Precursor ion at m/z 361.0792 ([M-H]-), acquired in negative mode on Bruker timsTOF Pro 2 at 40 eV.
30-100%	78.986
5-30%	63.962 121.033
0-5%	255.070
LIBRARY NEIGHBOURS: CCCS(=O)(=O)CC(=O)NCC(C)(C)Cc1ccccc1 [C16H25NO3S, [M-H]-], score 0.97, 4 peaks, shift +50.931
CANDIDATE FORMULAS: C15H20ClFN2O3S (-0.7 ppm), C13H25ClFO4PS (-5.2 ppm), C27H10N2 (+5.7 ppm), C18H16ClFN2O3 (+8.6 ppm); 131 CHNOPSFCl formulas within 10 ppm
FORMULA: C15H20ClFN2O3S
RDBE: 6
SMILES: CC(C)S(=O)(=O)CC(=O)NC1CCN(c2ccc(F)c(Cl)c2)C1
NAME: N-[1-(3-chloro-4-fluorophenyl)pyrrolidin-3-yl]-2-(propane-2-sulfonyl)acetamide
